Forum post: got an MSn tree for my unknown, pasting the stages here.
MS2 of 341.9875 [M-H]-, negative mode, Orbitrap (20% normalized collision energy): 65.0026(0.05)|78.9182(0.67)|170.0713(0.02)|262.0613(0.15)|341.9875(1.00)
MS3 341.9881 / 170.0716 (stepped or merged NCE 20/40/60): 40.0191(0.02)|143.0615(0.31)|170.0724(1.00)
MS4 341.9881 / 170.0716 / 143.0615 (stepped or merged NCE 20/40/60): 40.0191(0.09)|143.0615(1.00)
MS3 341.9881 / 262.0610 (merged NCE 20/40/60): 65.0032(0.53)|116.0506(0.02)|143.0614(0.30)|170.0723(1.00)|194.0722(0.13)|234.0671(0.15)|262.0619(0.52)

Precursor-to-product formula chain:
C15H9BrN3O2-, minus C5HBrO2 gives C10H8N3-, minus CHN gives C9H7N2-
C15H9BrN3O2-, minus BrH gives C15H8N3O2-
- Which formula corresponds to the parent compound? C15H10BrN3O2
- Can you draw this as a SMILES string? O=C(Nc1cnc(-c2ccccc2)nc1)c1ccc(Br)o1
